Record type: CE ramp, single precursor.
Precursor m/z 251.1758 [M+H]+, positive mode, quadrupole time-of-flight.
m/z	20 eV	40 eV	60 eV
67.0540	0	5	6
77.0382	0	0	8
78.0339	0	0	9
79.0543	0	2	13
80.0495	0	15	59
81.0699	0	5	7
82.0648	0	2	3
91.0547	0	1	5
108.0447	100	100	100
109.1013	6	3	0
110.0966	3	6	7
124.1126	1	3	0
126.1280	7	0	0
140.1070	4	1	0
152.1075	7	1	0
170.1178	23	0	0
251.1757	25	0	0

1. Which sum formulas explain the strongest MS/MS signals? 170.1178 C9H16NO2+; 108.0447 C6H6NO+; 80.0495 C5H6N+; 79.0543 C6H7+
2. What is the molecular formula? C14H22N2O2
3. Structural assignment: C1CN(C(=O)c2cccn2C)CCC1C(C)CO
4. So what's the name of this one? 2-[1-(1-methyl-1H-pyrrole-2-carbonyl)piperidin-4-yl]propan-1-ol
